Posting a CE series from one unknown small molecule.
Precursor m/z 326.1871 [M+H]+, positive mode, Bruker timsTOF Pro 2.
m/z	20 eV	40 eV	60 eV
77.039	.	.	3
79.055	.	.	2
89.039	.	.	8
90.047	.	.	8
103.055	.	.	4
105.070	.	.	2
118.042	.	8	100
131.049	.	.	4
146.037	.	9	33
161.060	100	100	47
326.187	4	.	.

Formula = C19H23N3O2
Smiles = n1cc(CC2CCN(Cc3cc4cc(OC)ccc4o3)C2)cn1C
